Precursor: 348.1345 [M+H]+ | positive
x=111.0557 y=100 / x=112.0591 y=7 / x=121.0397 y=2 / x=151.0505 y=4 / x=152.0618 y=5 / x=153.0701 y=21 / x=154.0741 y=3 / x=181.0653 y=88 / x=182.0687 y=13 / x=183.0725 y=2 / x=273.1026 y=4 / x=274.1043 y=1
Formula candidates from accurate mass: C20H17N3O3 (+0.7 ppm), C17H18FN3O4 (-2.6 ppm), C11H22N7O2PS (-6.1 ppm); 76 CHNOPSFCl formulas within 10 ppm
Which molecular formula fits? C20H17N3O3
Structure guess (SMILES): O=C(CNC(=O)c1ccc(-c2ccccc2)cc1)Nc1cnccc1O
Which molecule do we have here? 2-({[1,1'-biphenyl]-4-yl}formamido)-N-(4-hydroxypyridin-3-yl)acetamide
Instrument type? Bruker timsTOF Pro 2
Energy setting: 40 eV
CCS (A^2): 193.1
